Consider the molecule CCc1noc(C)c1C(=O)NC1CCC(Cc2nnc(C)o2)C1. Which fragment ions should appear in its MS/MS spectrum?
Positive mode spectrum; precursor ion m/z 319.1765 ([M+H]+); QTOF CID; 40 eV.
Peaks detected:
67.0546 5
68.0133 65
96.0449 100
99.0560 13
112.0765 2
138.0557 42
165.1028 19
CCS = 177.0
